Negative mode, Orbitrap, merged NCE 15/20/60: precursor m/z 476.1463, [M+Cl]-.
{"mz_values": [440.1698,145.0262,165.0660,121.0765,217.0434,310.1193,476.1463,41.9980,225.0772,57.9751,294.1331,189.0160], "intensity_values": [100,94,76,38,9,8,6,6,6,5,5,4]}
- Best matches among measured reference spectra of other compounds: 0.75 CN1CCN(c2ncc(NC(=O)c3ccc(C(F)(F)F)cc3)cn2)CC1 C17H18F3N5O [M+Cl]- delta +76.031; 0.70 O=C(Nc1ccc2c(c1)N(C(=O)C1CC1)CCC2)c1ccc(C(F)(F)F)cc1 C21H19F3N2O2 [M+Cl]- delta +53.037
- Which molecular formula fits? C23H22F3N5O
- PRECURSOR_FORMULA: C23H22ClF3N5O-
- How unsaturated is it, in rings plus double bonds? 14
- Which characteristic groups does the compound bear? amide, tertiary amine, benzene ring, piperazine, trifluoromethyl
- Top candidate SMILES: CN1CCN(c2ccc(-c3cccc(NC(=O)c4ccc(C(F)(F)F)cc4)c3)nn2)CC1
